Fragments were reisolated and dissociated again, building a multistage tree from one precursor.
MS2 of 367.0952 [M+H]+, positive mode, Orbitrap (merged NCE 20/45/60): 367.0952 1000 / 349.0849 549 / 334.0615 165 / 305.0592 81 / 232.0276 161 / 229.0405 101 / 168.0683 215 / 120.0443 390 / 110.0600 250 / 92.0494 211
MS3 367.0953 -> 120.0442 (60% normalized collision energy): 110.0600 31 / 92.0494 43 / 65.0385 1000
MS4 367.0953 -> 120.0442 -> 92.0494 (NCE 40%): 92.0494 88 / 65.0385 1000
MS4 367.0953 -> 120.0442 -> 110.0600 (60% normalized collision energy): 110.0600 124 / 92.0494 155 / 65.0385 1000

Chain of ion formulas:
C19H16ClN4O2+ -(C12H10ClN3O)-> C7H6NO+ -(CO)-> C6H6N+
What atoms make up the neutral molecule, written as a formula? C19H15ClN4O2. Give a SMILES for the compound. O=C(Nc1c(OC)c(Cl)cc2c1[nH]c1cnccc12)c1cccnc1C.
